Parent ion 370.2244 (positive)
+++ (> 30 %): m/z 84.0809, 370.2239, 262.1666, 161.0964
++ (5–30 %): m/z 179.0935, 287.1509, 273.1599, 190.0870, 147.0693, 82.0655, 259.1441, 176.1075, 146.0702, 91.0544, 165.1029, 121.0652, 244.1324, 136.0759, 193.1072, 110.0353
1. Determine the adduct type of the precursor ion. [M+H]+
2. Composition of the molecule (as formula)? C20H27N5O2
3. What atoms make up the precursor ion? C20H28N5O2+
4. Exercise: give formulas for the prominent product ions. 262.1666 C13H20N5O+; 161.0964 C11H13O+; 84.0809 C5H10N+
5. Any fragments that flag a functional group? 91.0544 = benzyl/tropylium; 84.0809 = tetrahydropyridinium (piperidine type)
6. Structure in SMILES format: COc1ccccc1C1CCCN1C(=O)c1nnn(C2CCNCC2)c1C
7. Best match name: 4-{4-[2-(2-methoxyphenyl)pyrrolidine-1-carbonyl]-5-methyl-1H-1,2,3-triazol-1-yl}piperidine
8. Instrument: Bruker timsTOF Pro 2
9. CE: stepped 20/40/60 eV
10. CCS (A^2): 191.9
